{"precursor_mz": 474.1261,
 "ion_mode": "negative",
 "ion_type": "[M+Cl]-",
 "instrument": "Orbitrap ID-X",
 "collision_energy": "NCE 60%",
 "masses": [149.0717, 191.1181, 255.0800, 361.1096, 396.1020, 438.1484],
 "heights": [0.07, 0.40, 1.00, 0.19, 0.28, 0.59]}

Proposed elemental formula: C23H25N3O4S
Annotated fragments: 438.1484 C23H24N3O4S-, 396.1020 C20H18N3O4S-, 191.1181 C11H15N2O-, 149.0717 C8H9N2O-
Give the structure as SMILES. c1cc(Oc2ccccc2)ccc1NS(=O)(=O)c1cc2n(c1)CCCN(C(C)C)C2=O
Name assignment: 1-OXO-N-(4-PHENOXYPHENYL)-2-(PROPAN-2-YL)-1H,2H,3H,4H,5H-PYRROLO[1,2-A][1,4]DIAZEPINE-8-SULFONAMIDE
